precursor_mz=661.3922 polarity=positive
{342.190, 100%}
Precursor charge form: [2M+Na]+
Composition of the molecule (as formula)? C16H25N5O2
Instrument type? Bruker timsTOF Pro 2
Energy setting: 20 eV
CCS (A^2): 264.4
